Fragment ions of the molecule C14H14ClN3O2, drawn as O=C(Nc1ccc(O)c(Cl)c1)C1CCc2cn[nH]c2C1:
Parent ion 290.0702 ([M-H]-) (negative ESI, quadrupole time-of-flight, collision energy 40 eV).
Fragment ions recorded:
{"ms2": [[119.061, 1.00, "C7H7N2-"], [140.998, 0.84], [106.030, 0.51, "C6H4NO-"], [117.046, 0.39, "C7H5N2-"], [290.070, 0.30, "C14H13ClN3O2-"], [145.053, 0.27], [160.051, 0.24], [254.095, 0.19, "C14H12N3O2-"], [78.035, 0.19, "C5H4N-"], [147.056, 0.16, "C8H7N2O-"], [167.985, 0.12, "C7H3ClNO2-"], [224.084, 0.12, "C13H10N3O-"], [160.040, 0.11, "C9H6NO2-"], [134.024, 0.10, "C7H4NO2-"], [118.053, 0.10, "C7H6N2-"], [142.006, 0.09, "C6H5ClNO-"]]}
Ion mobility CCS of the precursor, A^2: 169.9
